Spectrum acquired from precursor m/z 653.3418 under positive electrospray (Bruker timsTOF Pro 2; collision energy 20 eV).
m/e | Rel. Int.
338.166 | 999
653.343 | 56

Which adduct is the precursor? [2M+Na]+
Which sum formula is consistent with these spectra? C15H23F2N3O2
